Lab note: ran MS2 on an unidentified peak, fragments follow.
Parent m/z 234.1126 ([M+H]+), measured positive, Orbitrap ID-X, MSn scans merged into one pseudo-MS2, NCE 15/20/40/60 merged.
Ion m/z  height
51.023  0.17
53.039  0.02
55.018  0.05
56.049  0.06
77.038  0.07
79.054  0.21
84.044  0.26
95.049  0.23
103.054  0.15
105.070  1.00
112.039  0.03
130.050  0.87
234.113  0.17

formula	C13H15NO3
smiles	c1ccc(C(C)N2CC(C(=O)O)CC2=O)cc1
